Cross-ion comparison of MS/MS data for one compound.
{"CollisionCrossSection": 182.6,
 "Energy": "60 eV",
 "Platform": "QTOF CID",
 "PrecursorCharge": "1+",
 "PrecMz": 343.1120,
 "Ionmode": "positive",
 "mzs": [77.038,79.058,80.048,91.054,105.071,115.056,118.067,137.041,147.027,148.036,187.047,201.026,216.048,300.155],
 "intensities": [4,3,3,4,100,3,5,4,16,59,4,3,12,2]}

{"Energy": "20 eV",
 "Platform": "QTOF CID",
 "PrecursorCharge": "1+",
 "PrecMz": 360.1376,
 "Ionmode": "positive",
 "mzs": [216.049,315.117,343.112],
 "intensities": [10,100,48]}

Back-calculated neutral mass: 359.1313 from 343.1120 as [M+H-NH3]+, 359.1303 from 360.1376 as [M+H]+.
- Suggest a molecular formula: C18H21N3O3S
- Note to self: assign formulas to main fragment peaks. from the [M+H-NH3]+ precursor, 216.048 C12H10NOS+; 105.071 C8H9+; 91.054 C7H7+; 77.038 C6H5+
- Give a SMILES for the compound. O=C(c1csc(Cc2ccc(C)cc2)n1)N1CCOC(C)C1C(N)=O
